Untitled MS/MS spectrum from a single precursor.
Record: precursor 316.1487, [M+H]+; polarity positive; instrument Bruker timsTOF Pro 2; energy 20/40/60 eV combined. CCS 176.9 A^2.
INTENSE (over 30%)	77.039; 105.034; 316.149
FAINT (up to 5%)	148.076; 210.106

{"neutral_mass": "315.1405", "precursor_ion": "C17H22N3OS+", "fragments": "105.034 C7H5O+; 77.039 C6H5+", "diagnostic_ions": "105.034 = benzoyl, 77.039 = phenyl", "formula": "C17H21N3OS", "rdbe": "9", "groups": "amide; benzene ring; piperazine; thiazole", "smiles": "s1c(C(C)C)cnc1N1CCN(C(=O)c2ccccc2)CC1", "name": "1-benzoyl-4-[5-(propan-2-yl)-1,3-thiazol-2-yl]piperazine"}
